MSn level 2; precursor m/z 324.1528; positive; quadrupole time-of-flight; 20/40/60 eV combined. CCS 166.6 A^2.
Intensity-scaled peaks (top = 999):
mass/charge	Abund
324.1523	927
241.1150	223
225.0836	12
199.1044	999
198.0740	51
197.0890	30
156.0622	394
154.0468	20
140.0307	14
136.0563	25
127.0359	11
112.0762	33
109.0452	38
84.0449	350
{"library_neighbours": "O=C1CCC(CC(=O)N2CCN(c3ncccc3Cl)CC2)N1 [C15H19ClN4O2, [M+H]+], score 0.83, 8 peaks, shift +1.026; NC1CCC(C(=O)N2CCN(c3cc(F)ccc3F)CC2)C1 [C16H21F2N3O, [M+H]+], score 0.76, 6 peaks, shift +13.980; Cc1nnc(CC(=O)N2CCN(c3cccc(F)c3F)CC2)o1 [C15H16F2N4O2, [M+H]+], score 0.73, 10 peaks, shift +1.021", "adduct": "[M+H]+", "formula": "C16H19F2N3O2", "fragments": "199.1044 C10H13F2N2+; 156.0622 C8H8F2N+; 84.0449 C4H6NO+", "groups": "amide, lactam, aniline nitrogen, benzene ring, piperazine, aryl fluoride", "smiles": "C1(CC(=O)N2CCN(c3cccc(F)c3F)CC2)CCC(=O)N1", "name": "5-{2-[4-(2,3-difluorophenyl)piperazin-1-yl]-2-oxoethyl}pyrrolidin-2-one"}
